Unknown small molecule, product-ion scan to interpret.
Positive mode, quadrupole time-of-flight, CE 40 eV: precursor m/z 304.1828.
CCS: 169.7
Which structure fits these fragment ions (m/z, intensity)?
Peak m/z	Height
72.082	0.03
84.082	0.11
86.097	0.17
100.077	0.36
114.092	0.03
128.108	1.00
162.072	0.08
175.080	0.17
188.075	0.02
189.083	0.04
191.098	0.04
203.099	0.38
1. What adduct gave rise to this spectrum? [M+H]+
2. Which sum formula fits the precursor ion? C17H23FN3O+
3. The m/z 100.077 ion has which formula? C5H10NO+
4. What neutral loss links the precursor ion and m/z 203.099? C5H11NO
5. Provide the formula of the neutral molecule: C17H22FN3O
6. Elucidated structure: Cc1cc(NCCN2CCCOCC2)c2cccc(F)c2n1
